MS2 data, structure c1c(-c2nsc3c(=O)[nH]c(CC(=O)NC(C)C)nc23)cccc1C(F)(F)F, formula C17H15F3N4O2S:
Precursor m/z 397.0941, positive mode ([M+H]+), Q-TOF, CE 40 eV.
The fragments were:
203.0077 37
255.0199 33
267.0333 35 C13H7N4OS+
269.0008 244
269.0362 29
280.0157 168 C12H5F3N3S+
281.0012 435 C12H4F3N2OS+
282.0331 28
283.0145 31
287.0404 28
292.0363 299
295.0242 201
299.0092 35
310.0271 999 C13H7F3N3OS+
312.0419 90 C13H9F3N3OS+
317.0312 769
318.0228 270
328.0369 69
337.0367 49 C14H8F3N4OS+
338.0222 219 C14H7F3N3O2S+
CCS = 187.4
